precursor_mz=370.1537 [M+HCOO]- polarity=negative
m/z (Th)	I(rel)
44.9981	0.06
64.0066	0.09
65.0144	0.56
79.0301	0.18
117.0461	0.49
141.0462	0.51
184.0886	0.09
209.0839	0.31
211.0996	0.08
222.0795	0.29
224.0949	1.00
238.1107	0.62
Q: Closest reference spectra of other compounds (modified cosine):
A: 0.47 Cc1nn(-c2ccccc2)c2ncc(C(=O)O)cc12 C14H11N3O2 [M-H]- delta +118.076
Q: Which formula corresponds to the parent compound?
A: C17H19N5O2
Q: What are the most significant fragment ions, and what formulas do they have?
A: 238.1107 C13H12N5-, 224.0949 C12H10N5-, 222.0795 C12H8N5-, 211.0996 C12H11N4-, 209.0839 C12H9N4-
Q: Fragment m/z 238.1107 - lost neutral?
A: C5H8O4
Q: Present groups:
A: alcohol; benzene ring; pyrazole; pyrimidine
Q: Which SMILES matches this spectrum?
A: n1c(C)nc2c(cnn2-c2ccccc2)c1NCC1(O)CCOC1
Q: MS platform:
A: Orbitrap ID-X
Q: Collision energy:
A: NCE 60
